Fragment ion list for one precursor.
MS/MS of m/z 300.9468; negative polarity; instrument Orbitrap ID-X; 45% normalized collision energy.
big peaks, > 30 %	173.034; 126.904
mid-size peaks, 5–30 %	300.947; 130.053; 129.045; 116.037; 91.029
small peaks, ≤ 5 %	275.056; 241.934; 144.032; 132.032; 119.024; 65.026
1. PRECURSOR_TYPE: [M-H]-
2. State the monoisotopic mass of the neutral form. 301.9552
3. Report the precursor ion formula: C9H6IN2O2-
4. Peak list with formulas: 173.034 C9H5N2O2-, 144.032 C8H4N2O-, 132.032 C7H4N2O-, 130.053 C8H6N2-, 129.045 C8H5N2-, 126.904 I-, 116.037 C7H4N2-
5. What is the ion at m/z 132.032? C7H4N2O-
6. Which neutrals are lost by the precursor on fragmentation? HI (hydrogen iodide) to 173.034
7. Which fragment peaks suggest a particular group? 126.904 = iodide
8. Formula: C9H7IN2O2
9. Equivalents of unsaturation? 7
10. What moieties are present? ester; methoxy; benzene ring; pyrazole
11. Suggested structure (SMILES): COC(=O)c1cc2[nH]ncc2cc1I
